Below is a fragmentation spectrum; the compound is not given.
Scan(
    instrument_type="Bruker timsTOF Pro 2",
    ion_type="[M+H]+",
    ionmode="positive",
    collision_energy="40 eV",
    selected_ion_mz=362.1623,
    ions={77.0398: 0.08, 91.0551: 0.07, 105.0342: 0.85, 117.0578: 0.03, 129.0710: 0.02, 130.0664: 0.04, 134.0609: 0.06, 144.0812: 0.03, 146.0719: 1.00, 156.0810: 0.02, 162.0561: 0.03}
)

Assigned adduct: [M+H]+. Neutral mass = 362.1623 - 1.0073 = 361.1550 Da.
Accurate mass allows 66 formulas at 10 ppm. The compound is C20H19N5O2 (+3.2 ppm, 14 rings plus double bonds).
Fragment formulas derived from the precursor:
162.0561 C9H8NO2+, loss of C11H12N4
146.0719 C8H8N3+, loss of C12H12N2O2
134.0609 C8H8NO+, loss of C12H12N4O
105.0342 C7H5O+, loss of C13H15N5O; benzoyl
77.0398 C6H5+, loss of C14H15N5O2; phenyl
Substructure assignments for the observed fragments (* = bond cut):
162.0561 *C(=O)CNC(=O)c1ccccc1
146.0719 *n1cc(-c2ccccc2)nn1
134.0609 *CNC(=O)c1ccccc1
105.0342 *C(=O)c1ccccc1
The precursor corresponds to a C20H19N5O2 species with structure O=C(NCC(=O)N1CC(n2cc(-c3ccccc3)nn2)C1)c1ccccc1.
